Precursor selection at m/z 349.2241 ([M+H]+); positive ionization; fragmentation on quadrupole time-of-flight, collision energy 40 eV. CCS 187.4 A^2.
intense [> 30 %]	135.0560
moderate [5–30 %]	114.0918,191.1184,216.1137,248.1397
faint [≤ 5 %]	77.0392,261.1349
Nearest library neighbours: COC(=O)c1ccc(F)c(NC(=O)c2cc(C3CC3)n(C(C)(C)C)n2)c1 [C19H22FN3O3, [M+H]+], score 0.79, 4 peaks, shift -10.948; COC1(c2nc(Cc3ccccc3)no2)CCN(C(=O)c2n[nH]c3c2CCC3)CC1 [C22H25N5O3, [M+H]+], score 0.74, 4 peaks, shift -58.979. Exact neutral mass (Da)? 348.2161. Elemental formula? C18H28N4O3. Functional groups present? amide, methoxy, pyrrolidine, pyrazole. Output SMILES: COCC1(C(N)=O)CCCN1C(=O)c1cc(C2CC2)n(C(C)(C)C)n1.
